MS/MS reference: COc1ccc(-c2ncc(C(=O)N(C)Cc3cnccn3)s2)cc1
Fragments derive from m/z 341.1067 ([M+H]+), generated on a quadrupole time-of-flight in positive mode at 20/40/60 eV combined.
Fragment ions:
| m/z (Th) | relative abundance |
| ----- | ----- |
| 341.107 | 467 |
| 220.026 | 59 |
| 218.028 | 999 |
| 192.045 | 261 |
| 190.033 | 848 |
| 177.025 | 113 |
| 175.009 | 30 |
| 151.023 | 41 |
| 150.067 | 112 |
| 149.030 | 126 |
| 146.062 | 34 |
| 133.053 | 320 |
| 123.080 | 51 |
| 95.061 | 29 |
| 93.045 | 230 |
Collision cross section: 182.9
